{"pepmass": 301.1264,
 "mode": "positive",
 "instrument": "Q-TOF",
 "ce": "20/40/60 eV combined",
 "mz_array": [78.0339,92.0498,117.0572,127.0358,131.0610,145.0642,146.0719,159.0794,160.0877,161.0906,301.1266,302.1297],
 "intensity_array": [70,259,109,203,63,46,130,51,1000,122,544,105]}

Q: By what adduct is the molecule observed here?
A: [M+H]+
Q: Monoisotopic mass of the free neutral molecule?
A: 300.1187
Q: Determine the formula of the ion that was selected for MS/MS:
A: C16H15F2N4+
Q: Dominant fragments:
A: 160.0877 C9H10N3+; 159.0794 C9H9N3+; 146.0719 C8H8N3+; 145.0642 C8H7N3+; 127.0358 C7H5F2+; 92.0498 C6H6N+; 78.0339 C5H4N+
Q: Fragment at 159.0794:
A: C9H9N3+
Q: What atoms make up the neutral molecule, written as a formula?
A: C16H14F2N4
Q: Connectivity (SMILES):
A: Fc1ccc(F)c(CNCc2ccc(-n3cccn3)nc2)c1
Q: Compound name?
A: [(2,5-difluorophenyl)methyl]({[6-(1H-pyrazol-1-yl)pyridin-3-yl]methyl})amine
